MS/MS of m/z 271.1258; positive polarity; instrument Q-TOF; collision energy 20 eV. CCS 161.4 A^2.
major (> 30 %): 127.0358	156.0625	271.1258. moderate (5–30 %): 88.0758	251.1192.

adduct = [M+H]+
formula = C13H16F2N2O2
smiles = O=C(CNCc1ccc(F)cc1F)N1CCOCC1
